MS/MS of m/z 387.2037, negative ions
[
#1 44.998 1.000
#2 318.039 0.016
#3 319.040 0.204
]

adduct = [M+HCOO]-
formula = C19H26N4O2
smiles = C(CCC)Oc1ccc(NC(=O)NCc2cc(C3CC3)n(C)n2)cc1
instrument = Orbitrap ID-X
collision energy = NCE 20
